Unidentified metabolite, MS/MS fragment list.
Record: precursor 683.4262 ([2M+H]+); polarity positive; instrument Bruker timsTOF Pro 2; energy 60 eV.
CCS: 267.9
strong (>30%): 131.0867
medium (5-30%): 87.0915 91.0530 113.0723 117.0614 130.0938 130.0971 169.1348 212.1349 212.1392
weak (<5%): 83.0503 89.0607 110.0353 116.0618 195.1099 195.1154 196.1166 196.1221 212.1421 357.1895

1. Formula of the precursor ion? C40H55N6O4+
2. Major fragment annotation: 212.1392 C10H18N3O2+; 169.1348 C9H17N2O+; 131.0867 C10H11+; 130.0971 C5H12N3O+; 116.0618 C9H8+; 113.0723 C5H9N2O+; 91.0530 C7H7+; 87.0915 C4H11N2+
3. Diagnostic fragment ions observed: 91.0530 = benzyl/tropylium
4. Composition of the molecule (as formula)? C20H27N3O2
5. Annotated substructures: amide; urea; benzene ring; piperazine
6. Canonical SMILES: C(=O)(C1CCC1)N1CCN(C(=O)NC2c3ccccc3CC2C)CC1
